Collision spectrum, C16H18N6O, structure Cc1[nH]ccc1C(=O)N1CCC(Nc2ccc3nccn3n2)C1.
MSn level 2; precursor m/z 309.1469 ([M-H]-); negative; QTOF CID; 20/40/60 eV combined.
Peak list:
<pre>
• 91.030 → 20 = C5H3N2-
• 118.041 → 168 = C6H4N3-
• 133.051 → 109 = C6H5N4-
• 159.067 → 31 = C8H7N4-
• 200.094 → 39 = C10H10N5-
• 202.110 → 999 = C10H12N5-
• 309.147 → 370 = C16H17N6O-
</pre>
Ion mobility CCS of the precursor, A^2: 188.5
